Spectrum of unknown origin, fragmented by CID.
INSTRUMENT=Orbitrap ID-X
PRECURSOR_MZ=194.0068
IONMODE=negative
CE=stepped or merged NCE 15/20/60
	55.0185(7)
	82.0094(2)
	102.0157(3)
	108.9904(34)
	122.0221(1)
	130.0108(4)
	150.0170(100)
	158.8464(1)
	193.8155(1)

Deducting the [M-H]- adduct from the precursor gives 194.0068 + 1.0073 = 195.0141 Da.
There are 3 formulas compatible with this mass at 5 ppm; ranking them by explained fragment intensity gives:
C6H4F3NO3 -1.3 ppm, 99%
C9H3F2NO2 +4.6 ppm, 6%
C12H5NS -1.0 ppm, 0%
m/z 150.0170 cannot arise from C9H3F2NO2, but from C6H4F3NO3 it is readily C5H3F3NO-.
With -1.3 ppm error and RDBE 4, C6H4F3NO3 fits the fragments better than the alternatives.
The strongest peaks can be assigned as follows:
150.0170 C5H3F3NO-, loss of carbon dioxide (CO2)
130.0108 C5H2F2NO-, loss of CHFO2
102.0157 C4H2F2N-, loss of C2HFO3
Our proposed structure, Cc1nc(C(F)(F)F)c(C(=O)O)o1, matches the formula C6H4F3NO3.
